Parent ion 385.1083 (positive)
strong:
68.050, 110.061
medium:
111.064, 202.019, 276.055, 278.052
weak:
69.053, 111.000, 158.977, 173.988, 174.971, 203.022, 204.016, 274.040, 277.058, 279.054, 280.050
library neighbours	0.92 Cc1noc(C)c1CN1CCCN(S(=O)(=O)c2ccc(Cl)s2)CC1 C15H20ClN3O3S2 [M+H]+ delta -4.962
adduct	[M+H]+
neutral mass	384.1007
formula	C18H22Cl2N2O3
rdbe	8
smiles	C(C)N(Cc1c(C)noc1C)C(C(=O)OCC)c1cc(Cl)cc(Cl)c1
instrument	Bruker timsTOF Pro 2
collision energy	20/40/60 eV combined
ccs	188.2
